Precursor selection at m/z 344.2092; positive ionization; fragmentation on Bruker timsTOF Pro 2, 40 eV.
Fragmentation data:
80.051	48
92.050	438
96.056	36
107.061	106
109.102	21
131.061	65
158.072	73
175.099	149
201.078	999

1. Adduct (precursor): [M+H]+
2. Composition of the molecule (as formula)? C18H25N5O2
3. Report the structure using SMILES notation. CC1(C)CC(NC(=O)Nc2ccnn2Cc2ccccn2)C(C)(C)O1
